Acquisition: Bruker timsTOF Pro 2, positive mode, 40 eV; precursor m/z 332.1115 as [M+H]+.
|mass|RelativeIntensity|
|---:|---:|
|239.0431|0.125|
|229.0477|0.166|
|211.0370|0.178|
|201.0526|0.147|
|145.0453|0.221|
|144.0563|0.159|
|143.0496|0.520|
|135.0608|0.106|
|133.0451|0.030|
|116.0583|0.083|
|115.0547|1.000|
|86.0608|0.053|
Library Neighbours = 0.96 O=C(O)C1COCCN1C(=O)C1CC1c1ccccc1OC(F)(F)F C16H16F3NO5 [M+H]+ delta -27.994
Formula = C15H16F3NO4
Fragments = 211.0370 C11H6F3O+; 143.0496 C10H7O+; 115.0547 C9H7+
Smiles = O=C(O)CCCNC(=O)C1CC1c1ccccc1OC(F)(F)F
